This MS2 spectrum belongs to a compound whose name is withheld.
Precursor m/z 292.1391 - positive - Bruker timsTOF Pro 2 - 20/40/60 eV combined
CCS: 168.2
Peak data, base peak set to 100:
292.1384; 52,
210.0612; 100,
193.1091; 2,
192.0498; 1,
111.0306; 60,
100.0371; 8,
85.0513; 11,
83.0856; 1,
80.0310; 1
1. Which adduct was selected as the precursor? [M+H]+
2. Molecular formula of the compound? C11H16F3N5O
3. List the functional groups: urea; trifluoromethyl
4. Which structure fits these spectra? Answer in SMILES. FC(F)(F)CNC(=O)Nc1ncn(C2CCCCC2)n1
